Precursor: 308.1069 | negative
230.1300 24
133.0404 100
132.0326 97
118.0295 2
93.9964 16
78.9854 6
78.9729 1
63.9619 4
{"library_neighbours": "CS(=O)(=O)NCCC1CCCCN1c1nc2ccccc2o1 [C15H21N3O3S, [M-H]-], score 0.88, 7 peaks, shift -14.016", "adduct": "[M-H]-", "candidate_formulas": "C15H12FN7 (+1.1 ppm), C14H19N3O3S (-1.7 ppm), C14H16F5NO (-3.3 ppm); 18 CHNOPSFCl formulas within 5 ppm", "formula": "C14H19N3O3S", "precursor_ion": "C14H18N3O3S-", "groups": "sulfonamide, benzene ring, piperidine", "smiles": "CS(=O)(=O)N1CCC(CNc2nc3ccccc3o2)CC1", "instrument": "Orbitrap ID-X", "collision_energy": "NCE 60%"}
